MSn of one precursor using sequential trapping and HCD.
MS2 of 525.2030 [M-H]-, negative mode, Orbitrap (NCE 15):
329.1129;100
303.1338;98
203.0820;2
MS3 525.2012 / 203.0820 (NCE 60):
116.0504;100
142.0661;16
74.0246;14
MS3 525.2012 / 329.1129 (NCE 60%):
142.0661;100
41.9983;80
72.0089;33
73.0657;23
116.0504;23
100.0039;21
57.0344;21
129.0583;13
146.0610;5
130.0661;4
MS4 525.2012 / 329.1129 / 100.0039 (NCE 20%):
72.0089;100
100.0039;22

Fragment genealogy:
C31H29N2O6-, minus C20H18O4 gives C11H11N2O2-
C31H29N2O6-, minus C14H12O gives C17H17N2O5-, minus C14H15NO2 gives C3H2NO3-
1. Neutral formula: C31H30N2O6
2. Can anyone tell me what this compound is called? Fmoc-D-Trp(Boc)-OH
3. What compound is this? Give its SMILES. CC(C)(C)OC(=O)n1cc(CC(NC(=O)OCC2c3ccccc3-c3ccccc32)C(=O)O)c2ccccc21
